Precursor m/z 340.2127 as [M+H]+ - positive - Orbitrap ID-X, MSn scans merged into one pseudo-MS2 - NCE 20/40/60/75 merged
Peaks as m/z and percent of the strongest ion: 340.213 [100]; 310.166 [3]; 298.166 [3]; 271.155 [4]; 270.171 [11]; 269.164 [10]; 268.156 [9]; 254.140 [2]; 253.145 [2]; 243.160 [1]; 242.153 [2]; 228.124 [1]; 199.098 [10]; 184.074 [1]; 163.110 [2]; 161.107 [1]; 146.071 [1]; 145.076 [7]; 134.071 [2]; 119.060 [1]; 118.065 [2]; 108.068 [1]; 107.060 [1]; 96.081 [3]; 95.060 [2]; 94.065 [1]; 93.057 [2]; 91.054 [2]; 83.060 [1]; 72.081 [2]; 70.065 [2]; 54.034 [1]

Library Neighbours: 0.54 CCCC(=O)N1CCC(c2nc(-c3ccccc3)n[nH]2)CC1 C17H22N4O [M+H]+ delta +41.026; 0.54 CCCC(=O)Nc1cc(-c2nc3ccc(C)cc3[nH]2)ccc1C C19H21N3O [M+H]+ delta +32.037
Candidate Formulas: C11H29N7O3S (+0.5 ppm), C19H25N5O (-1.4 ppm), C14H25F4N5 (+2.4 ppm), C18H29NO5 (+2.5 ppm), C16H34FNOS2 (-3.4 ppm); 10 CHNOPSFCl formulas within 5 ppm
Formula: C19H25N5O
Fragments: 270.171 C15H20N5+; 268.156 C15H18N5+; 199.098 C11H11N4+
Groups: amide, aniline nitrogen, benzene ring, pyrrolidine, pyrimidine
Smiles: CCCC(=O)Nc1ccc(Nc2nc(C)cc(N3CCCC3)n2)cc1
